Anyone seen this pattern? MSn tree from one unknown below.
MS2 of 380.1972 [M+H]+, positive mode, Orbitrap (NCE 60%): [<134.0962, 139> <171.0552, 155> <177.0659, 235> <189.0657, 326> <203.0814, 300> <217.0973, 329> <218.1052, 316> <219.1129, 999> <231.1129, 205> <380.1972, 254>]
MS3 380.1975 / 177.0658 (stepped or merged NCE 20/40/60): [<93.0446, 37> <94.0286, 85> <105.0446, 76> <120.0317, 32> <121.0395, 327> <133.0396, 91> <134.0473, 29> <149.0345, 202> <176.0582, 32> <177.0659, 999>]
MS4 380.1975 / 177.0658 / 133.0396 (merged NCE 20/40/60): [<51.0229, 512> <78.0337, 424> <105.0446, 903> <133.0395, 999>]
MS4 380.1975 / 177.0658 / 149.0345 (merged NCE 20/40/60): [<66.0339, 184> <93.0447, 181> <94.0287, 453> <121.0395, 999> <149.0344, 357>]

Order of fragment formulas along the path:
C22H26N3O3+, minus C13H17NO gives C9H9N2O2+, minus C2H4O gives C7H5N2O+
C22H26N3O3+, minus C13H17NO gives C9H9N2O2+, minus C2H4 gives C7H5N2O2+
FORMULA: C22H25N3O3
SMILES: CCc1ccc(NC(=O)Cn2c(C(C)C)nc3cc4c(cc32)OCCO4)cc1
NAME: N-(4-ethylphenyl)-2-(2-isopropyl-6,7-dihydro-1H-[1,4]dioxino[2,3-f]benzimidazol-1-yl)acetamide
